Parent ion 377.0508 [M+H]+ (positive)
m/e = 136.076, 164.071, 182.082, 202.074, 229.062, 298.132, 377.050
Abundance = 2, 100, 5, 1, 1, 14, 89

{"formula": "C17H17BrN2O3", "fragments": "298.132 C17H18N2O3+, 164.071 C9H10NO2+", "rdbe": "10", "smiles": "O=C(c1coc(C2CCCC2)n1)N1CCOc2ccc(Br)cc21", "name": "6-bromo-4-(2-cyclopentyl-1,3-oxazole-4-carbonyl)-3,4-dihydro-2H-1,4-benzoxazine", "instrument": "Bruker timsTOF Pro 2", "collision_energy": "20 eV", "ccs": "180.7"}
